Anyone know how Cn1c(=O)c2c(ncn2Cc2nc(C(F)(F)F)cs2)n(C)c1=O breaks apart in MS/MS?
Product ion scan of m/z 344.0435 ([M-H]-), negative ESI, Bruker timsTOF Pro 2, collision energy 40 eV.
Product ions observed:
{81.9758, 100}; {124.9678, 3}; {131.9726, 30}; {151.9788, 42}; {189.9877, 3}; {190.9887, 13}; {197.0201, 15}; {216.9912, 2}; {229.9996, 5}; {271.9974, 9}; {274.0174, 4}; {287.0232, 15}; {300.0193, 4}; {304.0358, 3}; {329.0205, 21}; {344.0427, 9}
